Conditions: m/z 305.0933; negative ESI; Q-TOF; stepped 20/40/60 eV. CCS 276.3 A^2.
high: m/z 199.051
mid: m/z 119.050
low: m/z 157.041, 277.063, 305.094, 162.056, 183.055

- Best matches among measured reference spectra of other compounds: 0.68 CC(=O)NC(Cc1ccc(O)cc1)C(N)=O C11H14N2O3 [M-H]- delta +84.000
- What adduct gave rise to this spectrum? [M-H]-
- Which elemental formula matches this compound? C18H14N2O3
- Major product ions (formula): 199.051 C11H7N2O2-, 157.041 C9H5N2O-, 119.050 C8H7O-
- What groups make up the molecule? phenol; benzene ring; furan
- Identify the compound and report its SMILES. Oc1ccc(CCc2nc(-c3cc4ccccc4o3)no2)cc1
